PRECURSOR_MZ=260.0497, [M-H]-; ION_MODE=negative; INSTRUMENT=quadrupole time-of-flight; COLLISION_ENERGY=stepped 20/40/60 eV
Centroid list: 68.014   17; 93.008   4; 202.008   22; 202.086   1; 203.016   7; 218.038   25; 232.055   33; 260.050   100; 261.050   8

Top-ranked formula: C12H11N3O2S. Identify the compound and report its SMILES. s1c(C)c(CC)c2c(=O)[nH]c(-c3ccon3)nc12.
